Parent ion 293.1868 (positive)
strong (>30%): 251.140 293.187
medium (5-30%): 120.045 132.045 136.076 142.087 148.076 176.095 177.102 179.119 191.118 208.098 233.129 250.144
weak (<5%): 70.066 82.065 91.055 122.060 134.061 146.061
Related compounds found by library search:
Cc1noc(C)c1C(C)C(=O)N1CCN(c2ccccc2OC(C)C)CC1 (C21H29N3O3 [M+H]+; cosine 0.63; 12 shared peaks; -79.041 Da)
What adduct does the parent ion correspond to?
[M+H]+
Deduce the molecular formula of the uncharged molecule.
C16H24N2O3
Double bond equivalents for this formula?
6
Can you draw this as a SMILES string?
COCC(=O)N1CCN(c2ccccc2OC(C)C)CC1
Which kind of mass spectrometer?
Bruker timsTOF Pro 2
Energy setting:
20/40/60 eV combined
CCS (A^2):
170.0
